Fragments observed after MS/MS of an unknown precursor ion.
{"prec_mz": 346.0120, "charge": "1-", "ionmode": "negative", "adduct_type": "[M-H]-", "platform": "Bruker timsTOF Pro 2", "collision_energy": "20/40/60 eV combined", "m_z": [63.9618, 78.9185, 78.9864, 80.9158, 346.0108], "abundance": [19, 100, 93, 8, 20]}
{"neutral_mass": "347.0191", "fragments": "78.9864 CH3O2S-, 78.9185 Br-, 63.9618 O2S-", "diagnostic_ions": "78.9185 = bromide", "formula": "C13H18BrNO3S", "groups": "amide; benzene ring; aryl bromide", "smiles": "C(C)(NC(=O)C(C)CS(C)(=O)=O)c1ccccc1Br"}
